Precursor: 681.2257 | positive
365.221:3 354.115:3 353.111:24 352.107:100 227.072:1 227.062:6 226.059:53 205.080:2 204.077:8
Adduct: [2M+Na]+
Neutral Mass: 329.1176
Formula: C17H16FN3O3
Fragments: 226.059 C10H9N3NaO2+, 204.077 C10H10N3O2+
Smiles: C(=O)(COc1cc(C)ccc1F)N1CC(=O)Nc2c(C)ccnc21
Instrument: Bruker timsTOF Pro 2
Collision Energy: 20/40/60 eV combined
Ccs: 257.7
